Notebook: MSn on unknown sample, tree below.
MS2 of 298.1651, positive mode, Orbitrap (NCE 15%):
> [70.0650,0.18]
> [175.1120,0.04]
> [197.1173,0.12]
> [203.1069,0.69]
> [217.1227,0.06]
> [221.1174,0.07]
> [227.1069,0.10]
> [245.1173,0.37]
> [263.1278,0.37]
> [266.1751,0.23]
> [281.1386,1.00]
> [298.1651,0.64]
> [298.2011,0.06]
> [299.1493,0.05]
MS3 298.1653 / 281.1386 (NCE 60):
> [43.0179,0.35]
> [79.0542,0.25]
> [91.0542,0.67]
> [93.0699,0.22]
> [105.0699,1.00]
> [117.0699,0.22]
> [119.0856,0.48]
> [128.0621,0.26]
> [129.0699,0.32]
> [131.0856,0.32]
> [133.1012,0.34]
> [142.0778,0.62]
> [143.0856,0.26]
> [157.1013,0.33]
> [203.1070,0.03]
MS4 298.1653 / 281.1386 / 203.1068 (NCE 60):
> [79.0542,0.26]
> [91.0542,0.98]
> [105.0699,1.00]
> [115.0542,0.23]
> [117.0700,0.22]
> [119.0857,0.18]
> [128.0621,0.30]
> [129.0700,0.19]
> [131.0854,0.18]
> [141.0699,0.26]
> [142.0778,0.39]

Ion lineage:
C15H24NO5+, minus H3N gives C15H21O5+, minus C2H6O3 gives C13H15O2+
- Precursor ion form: [M+NH4]+
- Molecular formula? C15H20O5
- npclassifier: Terpenoids; Sesquiterpenoids
- What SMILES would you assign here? C1(=O)OC2C(CCC(C)C3(CCC(=O)O3)C2(C)O)C1=C
- What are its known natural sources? Ambrosia tenuifolia, Ambrosia confertiflora, Ambrosia cordifolia, among others
